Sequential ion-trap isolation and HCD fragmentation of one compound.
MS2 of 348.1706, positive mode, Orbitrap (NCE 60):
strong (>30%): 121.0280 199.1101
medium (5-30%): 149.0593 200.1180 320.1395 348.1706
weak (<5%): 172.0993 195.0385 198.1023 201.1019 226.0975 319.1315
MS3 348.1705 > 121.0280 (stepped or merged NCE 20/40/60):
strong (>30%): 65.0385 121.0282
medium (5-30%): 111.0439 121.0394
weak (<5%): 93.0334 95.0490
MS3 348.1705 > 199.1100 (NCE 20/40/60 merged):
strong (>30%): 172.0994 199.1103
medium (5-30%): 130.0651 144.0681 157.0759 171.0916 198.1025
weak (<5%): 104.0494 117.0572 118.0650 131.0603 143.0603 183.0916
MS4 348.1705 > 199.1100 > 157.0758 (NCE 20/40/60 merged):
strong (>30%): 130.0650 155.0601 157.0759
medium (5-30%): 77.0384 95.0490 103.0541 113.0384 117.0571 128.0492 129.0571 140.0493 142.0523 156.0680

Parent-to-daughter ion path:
C21H22N3O2+ -(C14H17N3)-> C7H5O2+
C21H22N3O2+ -(C9H9O2)-> C12H13N3+ -(C2H4N)-> C10H9N2+
Fragmented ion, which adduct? [M+H]+
What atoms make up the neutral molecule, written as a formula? C21H21N3O2
Which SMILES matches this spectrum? CCOc1ccc(C(=O)Nc2cccc(-c3cnc4n3CCC4)c2)cc1
